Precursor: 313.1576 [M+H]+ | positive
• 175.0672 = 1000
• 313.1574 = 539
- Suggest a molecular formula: C16H17FN6
- Index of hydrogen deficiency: 11
- Structure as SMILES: Fc1cccc(-n2ccc(CNC3CCc4ncnn4C3)n2)c1
- Which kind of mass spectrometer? Bruker timsTOF Pro 2
- Energy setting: 20 eV
- CCS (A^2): 170.6
